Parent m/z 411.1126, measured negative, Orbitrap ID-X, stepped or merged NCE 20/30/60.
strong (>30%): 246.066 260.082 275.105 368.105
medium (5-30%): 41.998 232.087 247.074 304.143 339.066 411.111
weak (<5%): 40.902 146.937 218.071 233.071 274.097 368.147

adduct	[M-H]-
formula	C20H20N4O4S
smiles	CCn1c(=O)n(CC)c2cc(NC3=C(C(N)=O)S(=O)(=O)c4ccccc43)ccc21
name	3-[(1,3-DIETHYL-2-OXO-2,3-DIHYDRO-1H-1,3-BENZIMIDAZOL-5-YL)AMINO]-1,1-DIOXO-1H-1-BENZOTHIOPHENE-2-CARBOXAMIDE
